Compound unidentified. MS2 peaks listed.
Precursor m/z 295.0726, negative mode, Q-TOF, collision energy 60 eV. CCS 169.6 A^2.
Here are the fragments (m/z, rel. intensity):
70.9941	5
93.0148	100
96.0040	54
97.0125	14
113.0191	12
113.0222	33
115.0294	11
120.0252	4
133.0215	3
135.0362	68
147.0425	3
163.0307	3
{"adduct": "[M-H]-", "formula": "C14H14F2N2OS", "smiles": "O=C(CNc1cc(F)ccc1F)NCCc1cccs1"}
